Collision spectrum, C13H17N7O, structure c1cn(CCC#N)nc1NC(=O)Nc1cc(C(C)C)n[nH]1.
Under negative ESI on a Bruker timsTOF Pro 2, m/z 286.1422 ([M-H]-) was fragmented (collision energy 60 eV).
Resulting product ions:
Tall: [134.036 150.066]
Medium: [108.020]
